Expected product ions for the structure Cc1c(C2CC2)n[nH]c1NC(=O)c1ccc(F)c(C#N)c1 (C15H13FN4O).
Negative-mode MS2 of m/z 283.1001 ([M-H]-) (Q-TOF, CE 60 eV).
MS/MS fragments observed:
**HIGH (> 30 %)** 100.019 [C7H2N-] / 74.004 [C5N-]
**MID (5–30 %)** 120.025 [C7H3FN-] / 162.067 [C8H8N3O-] / 147.043 [C7H5N3O-]
**LOW (≤ 5 %)** 106.067
CCS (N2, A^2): 167.5
